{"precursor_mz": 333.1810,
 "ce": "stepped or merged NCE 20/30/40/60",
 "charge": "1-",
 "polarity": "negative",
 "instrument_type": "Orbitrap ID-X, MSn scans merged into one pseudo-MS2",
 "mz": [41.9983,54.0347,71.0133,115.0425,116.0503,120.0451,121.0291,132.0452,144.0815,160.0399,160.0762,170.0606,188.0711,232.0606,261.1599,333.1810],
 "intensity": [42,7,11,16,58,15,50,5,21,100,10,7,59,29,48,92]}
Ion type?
[M-H]-
Which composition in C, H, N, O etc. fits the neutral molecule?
C18H26N2O4
Fragmentation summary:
261.1599 C15H21N2O2-, 188.0711 C11H10NO2-, 160.0399 C9H6NO2-, 116.0503 C8H6N-, 41.9983 CNO-
Unsaturation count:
7
Is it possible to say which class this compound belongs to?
Organic acids and derivatives > Carboxylic acids and derivatives > Amino acids, peptides, and analogues
Which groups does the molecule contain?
carboxylic acid, amide, benzene ring
Can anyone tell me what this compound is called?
proglumide
Top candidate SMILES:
N(CCC)(CCC)C(=O)C(CCC(=O)O)NC(=O)c1ccccc1
